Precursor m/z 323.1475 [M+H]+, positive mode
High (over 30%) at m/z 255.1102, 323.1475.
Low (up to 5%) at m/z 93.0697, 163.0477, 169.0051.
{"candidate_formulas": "C18H23FO2S (-0.2 ppm), C16H17F3N4 (-1.0 ppm), C11H15FN10O (-3.8 ppm), C11H20F2N6OS (+4.6 ppm); 19 CHNOPSFCl formulas within 5 ppm", "formula": "C16H17F3N4", "fragments": "255.1102 C13H14F3N2+", "rdbe": "9", "smiles": "FC(F)(F)c1ccnc(N2C3CCC2CC(n2cccn2)C3)c1", "instrument": "Orbitrap ID-X", "collision_energy": "NCE 20%"}
